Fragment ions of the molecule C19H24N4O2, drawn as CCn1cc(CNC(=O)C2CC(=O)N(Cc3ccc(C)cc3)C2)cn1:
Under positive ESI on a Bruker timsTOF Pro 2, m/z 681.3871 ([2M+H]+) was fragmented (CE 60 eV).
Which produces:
m/z 77.0409 (I=21) / m/z 79.0557 (I=21) <C6H7+> / m/z 81.0476 (I=36) / m/z 97.0758 (I=75) <C5H9N2+> / m/z 105.0702 (I=1000) <C8H9+> / m/z 109.0767 (I=547) <C6H9N2+> / m/z 206.0945 (I=35)
CCS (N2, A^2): 247.8
